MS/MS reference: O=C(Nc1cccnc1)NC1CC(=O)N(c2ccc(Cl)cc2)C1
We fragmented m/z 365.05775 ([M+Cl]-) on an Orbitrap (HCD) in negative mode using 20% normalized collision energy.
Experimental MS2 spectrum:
41.99797 84
93.04518 5
136.05098 100
192.02156 56
329.08127 18
365.05884 4
